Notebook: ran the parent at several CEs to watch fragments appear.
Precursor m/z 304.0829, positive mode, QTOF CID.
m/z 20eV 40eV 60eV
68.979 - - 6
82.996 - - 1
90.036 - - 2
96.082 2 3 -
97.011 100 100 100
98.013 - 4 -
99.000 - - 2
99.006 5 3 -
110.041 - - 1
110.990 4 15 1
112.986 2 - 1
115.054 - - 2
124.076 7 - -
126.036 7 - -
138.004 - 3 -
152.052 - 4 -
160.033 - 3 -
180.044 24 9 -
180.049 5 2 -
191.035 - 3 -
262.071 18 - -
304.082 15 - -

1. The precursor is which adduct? [M+H-NH3]+
2. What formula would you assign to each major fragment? 262.071 C14H16NS2+, 97.011 C5H5S+
3. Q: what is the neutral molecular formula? C16H20N2OS2
4. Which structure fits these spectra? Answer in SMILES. NC1(CC(=O)N(Cc2cccs2)Cc2cccs2)CCC1
